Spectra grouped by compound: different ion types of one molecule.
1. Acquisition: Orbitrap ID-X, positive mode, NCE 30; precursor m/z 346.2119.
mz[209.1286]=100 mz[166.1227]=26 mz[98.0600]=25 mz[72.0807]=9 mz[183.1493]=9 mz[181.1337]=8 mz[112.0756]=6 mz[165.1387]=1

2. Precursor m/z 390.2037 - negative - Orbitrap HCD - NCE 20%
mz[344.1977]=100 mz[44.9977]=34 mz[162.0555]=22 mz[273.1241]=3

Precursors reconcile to 345.2046 from 346.2119 as [M+H]+, 345.2055 from 390.2037 as [M+HCOO]-.
- Molecular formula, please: C19H27N3O3
- What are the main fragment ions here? from the [M+HCOO]- precursor, 344.1977 C19H26N3O3-; 162.0555 C9H8NO2-
- Give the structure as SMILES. O=C(NCCc1cccc(O)c1)N1CCC(C(=O)N2CCCC2)CC1
